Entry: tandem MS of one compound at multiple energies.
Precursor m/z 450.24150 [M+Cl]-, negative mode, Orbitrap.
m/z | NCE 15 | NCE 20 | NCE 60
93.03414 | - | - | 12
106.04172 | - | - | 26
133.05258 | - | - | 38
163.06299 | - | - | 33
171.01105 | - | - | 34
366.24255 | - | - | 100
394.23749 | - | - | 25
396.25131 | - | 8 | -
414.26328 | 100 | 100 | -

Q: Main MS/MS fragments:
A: 414.26328 C25H36NO4-, 163.06299 C9H9NO2-, 133.05258 C8H7NO-, 93.03414 C6H5O-
Q: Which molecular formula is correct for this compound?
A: C25H37NO4
Q: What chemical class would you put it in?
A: Benzenoids > Benzene and substituted derivatives > Benzyl alcohols
Q: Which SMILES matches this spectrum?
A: Oc1ccc(C(O)CNCCCCCCOCCCCc2ccccc2)cc1CO
Q: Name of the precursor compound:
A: salmeterol
